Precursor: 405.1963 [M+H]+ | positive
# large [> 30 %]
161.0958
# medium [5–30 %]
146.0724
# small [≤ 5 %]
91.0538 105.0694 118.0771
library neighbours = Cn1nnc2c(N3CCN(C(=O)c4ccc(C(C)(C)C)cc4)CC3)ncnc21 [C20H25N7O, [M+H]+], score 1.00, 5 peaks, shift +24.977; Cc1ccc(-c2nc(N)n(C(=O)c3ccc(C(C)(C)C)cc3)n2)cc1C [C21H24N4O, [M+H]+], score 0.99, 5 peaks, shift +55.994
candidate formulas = C20H28N4O3S (+2.0 ppm), C12H24N10O6 (+2.5 ppm), C13H22F6N8 (+4.6 ppm); 61 CHNOPSFCl formulas within 5 ppm
formula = C20H28N4O3S
rdbe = 9
groups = amide, sulfonamide, benzene ring, pyrazole
smiles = Cn1cc(S(=O)(=O)N2CCCN(C(=O)c3ccc(C(C)(C)C)cc3)CC2)cn1
instrument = Orbitrap ID-X
collision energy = 60% (normalized)
